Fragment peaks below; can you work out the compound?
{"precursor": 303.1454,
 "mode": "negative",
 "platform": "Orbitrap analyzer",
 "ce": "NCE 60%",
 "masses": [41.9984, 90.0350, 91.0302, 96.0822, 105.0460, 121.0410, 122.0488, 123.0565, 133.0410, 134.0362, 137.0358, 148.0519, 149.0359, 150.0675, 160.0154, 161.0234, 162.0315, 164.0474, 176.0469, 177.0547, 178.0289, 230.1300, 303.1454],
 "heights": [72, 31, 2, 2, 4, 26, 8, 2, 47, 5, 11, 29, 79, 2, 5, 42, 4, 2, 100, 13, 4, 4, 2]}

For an [M-H]- ion, the uncharged species has mass 303.1454 + 1.0073 = 304.1527 Da.
With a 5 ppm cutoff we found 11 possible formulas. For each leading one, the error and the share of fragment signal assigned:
C10H21ClN8O 0.0 ppm, 52%
C9H21N8O2P +0.6 ppm, 69%
C10H20F4N4O2 +1.4 ppm, 27%
C15H20N4O3 -2.8 ppm, 99%
C15H20N4O3 (-2.8 ppm, RDBE 8) gives the best fit to the product ions.
MS2 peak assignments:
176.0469 C8H6N3O2-, loss of C7H13NO
149.0359 C7H5N2O2-, loss of C8H14N2O
148.0519 C7H6N3O-, loss of C8H13NO2
133.0410 C7H5N2O-, loss of C8H14N2O2
121.0410 C6H5N2O-, loss of C9H14N2O2
90.0350 C6H4N-, loss of C9H15N3O3
41.9984 CNO-, loss of C14H19N3O2; cyanate
Cleavage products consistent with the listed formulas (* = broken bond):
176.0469 *C(=O)N1CCc2c(nc[nH]c2=O)C1
148.0519 *N1CCc2c(nc[nH]c2=O)C1
133.0410 *CCc1c(C*)nc[nH]c1=O
Final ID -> CC1CCN(C(=O)C(=O)N2CCc3c(nc[nH]c3=O)C2)CC1 | C15H20N4O3
